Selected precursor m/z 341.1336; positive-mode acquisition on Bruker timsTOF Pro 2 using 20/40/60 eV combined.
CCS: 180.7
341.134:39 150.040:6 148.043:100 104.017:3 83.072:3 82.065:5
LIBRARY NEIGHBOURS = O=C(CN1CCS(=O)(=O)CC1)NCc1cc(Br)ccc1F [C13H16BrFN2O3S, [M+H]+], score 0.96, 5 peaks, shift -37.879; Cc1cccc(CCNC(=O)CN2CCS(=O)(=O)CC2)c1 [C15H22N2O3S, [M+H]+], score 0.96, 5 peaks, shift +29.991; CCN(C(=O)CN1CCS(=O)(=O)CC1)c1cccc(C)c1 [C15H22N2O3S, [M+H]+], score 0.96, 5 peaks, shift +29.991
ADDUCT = [M+H]+
CANDIDATE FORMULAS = C16H21FN2O3S (+1.9 ppm), C10H22FN6O2PS (+4.9 ppm), C13H22F6OS (-9.5 ppm), C12H17FN8OS (+9.8 ppm), C21H21FOS (-10.0 ppm); 70 CHNOPSFCl formulas within 10 ppm
FORMULA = C16H21FN2O3S
SMILES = O=C(CN1CCS(=O)(=O)CC1)N1CCCC1c1ccc(F)cc1
